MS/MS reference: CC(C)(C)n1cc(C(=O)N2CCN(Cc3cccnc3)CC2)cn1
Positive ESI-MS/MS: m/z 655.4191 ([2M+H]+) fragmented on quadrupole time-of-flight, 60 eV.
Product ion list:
93.057	3
94.066	33
95.024	100
151.086	71
235.152	6
272.151	10
